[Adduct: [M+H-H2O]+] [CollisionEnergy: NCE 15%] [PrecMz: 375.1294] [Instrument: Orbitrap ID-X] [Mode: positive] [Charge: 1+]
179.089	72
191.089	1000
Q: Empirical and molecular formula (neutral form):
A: C20H25ClN2O2S
Q: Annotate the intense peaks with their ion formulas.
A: 191.089 C12H15S+; 179.089 C11H15S+
Q: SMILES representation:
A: C1CCC(CNC(=O)NCc2ccc(Cl)cc2)(c2ccc(C(C)O)s2)C1
